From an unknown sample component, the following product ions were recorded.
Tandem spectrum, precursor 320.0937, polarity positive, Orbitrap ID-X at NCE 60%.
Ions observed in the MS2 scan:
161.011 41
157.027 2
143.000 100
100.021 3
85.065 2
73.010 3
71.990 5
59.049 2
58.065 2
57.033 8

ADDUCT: [M+H]+
FORMULA: C11H18ClN5O2S
SMILES: CCOCCCNC(=S)NNC(=O)c1nn(C)cc1Cl
